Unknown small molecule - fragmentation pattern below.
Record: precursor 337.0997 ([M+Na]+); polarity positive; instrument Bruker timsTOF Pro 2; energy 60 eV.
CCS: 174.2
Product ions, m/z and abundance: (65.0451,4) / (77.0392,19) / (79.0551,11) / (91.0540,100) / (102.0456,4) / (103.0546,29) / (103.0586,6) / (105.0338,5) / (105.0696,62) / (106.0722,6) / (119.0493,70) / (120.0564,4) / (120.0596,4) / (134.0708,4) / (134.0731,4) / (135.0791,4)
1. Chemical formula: C14H19FN2O3S
2. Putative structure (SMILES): O=C(CC)N1CCN(S(=O)(=O)Cc2cccc(F)c2)CC1
